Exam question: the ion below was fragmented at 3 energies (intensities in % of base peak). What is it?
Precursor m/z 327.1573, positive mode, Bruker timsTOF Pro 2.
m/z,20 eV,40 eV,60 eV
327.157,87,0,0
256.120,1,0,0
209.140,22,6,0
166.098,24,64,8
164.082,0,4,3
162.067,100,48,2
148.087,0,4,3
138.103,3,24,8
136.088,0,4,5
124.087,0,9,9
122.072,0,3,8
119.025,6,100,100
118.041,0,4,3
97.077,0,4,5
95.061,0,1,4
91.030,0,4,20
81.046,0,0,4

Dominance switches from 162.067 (C8H8N3O+) to 119.025 (C6H3N2O+) across the collision energy range.
adduct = [M+H]+
fragments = 209.140 C10H17N4O+; 166.098 C8H12N3O+; 162.067 C8H8N3O+; 138.103 C7H12N3+; 119.025 C6H3N2O+; 91.030 C5H3N2+
formula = C16H18N6O2
name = 4-{2-[2-(dimethylamino)pyrimidin-4-yl]morpholine-4-carbonyl}-1H-pyrrole-2-carbonitrile
smiles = CN(C)c1nccc(C2CN(C(=O)c3c[nH]c(C#N)c3)CCO2)n1
